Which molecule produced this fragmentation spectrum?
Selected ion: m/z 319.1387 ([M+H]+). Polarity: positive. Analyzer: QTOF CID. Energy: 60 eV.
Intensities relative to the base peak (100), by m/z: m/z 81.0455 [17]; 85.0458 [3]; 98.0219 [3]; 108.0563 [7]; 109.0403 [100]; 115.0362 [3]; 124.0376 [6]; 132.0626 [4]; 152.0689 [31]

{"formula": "C13H17F3N4O2", "smiles": "FC(F)(F)C1CCC(NC(=O)c2c[nH]c(C)n2)CN1C(C)=O"}
